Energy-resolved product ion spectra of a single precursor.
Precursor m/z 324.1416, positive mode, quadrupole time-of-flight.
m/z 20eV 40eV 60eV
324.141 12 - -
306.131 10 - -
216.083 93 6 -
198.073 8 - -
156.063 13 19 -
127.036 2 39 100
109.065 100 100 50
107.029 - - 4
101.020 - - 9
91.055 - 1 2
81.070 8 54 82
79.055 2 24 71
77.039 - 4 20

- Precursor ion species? [M+H]+
- Write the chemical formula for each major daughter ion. 216.083 C10H12F2NO2+; 156.063 C8H8F2N+; 127.036 C7H5F2+; 81.070 C6H9+
- Formula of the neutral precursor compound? C17H19F2NO3
- Candidate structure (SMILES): O=C(O)CCN(Cc1cccc(F)c1F)C(=O)C1C2CCCC21
